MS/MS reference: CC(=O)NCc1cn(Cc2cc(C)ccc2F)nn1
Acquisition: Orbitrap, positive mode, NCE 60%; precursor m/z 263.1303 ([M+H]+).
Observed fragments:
- large, >30%: 123.060 [C8H8F+]
- medium, 5-30%: 95.049,103.054 [C8H7+],109.044 [C7H6F+],136.055
- small, <5%: 77.038 [C6H5+],161.063,175.079
